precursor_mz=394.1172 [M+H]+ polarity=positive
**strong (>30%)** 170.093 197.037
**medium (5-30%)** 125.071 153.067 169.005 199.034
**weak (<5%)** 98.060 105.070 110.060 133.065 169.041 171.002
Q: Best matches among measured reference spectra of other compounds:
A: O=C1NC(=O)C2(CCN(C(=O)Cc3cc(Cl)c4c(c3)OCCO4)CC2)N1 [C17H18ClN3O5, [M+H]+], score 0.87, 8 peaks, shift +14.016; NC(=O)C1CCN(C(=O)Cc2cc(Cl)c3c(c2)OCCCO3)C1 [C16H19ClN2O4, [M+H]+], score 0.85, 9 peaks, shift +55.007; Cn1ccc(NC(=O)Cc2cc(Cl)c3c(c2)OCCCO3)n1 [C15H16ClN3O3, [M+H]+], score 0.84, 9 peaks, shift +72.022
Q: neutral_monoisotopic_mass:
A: 393.1091
Q: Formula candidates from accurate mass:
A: C18H20ClN3O5 (+2.0 ppm), C15H17FN7O3P (-3.9 ppm), C17H21ClN5O2P (-5.6 ppm); 147 CHNOPSFCl formulas within 10 ppm
Q: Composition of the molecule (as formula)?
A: C18H20ClN3O5
Q: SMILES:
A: O=C1NC(=O)C2(CCN(C(=O)Cc3cc(Cl)c4c(c3)OCCCO4)CC2)N1
Q: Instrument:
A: Bruker timsTOF Pro 2
Q: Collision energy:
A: 40 eV
Q: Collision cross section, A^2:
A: 197.9
